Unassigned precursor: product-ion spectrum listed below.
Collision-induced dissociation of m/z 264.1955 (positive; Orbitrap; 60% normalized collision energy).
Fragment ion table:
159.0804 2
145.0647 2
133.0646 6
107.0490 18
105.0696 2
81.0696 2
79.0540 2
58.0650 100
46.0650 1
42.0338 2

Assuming [M+H]+, what neutral mass results? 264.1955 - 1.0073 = 263.1882 Da.
Accurate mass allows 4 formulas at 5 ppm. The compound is C16H25NO2 (-1.2 ppm, 5 rings plus double bonds).
What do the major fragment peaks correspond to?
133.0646 C9H9O+, loss of C7H17NO
107.0490 C7H7O+, loss of C9H19NO
58.0650 C3H8N+, loss of C13H18O2; dimethyliminium
Candidate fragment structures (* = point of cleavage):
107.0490 *C(*)c1ccc(O)cc1
58.0650 *CN(C)C
Taken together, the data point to Desvenlafaxine (C16H25NO2; c1cc(C(CN(C)C)C2(O)CCCCC2)ccc1O).
Ontology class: Organic oxygen compounds > Organooxygen compounds > Alcohols and polyols
